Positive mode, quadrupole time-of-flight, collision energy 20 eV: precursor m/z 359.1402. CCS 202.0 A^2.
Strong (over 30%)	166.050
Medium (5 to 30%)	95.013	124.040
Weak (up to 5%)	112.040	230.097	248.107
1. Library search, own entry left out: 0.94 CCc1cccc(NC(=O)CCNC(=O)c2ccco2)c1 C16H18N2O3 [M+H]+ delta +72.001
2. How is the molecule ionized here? [M+H]+
3. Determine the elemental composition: C22H18N2O3
4. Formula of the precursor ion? C22H19N2O3+
5. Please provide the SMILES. O=C(CCNC(=O)c1ccco1)Nc1cccc(C#Cc2ccccc2)c1
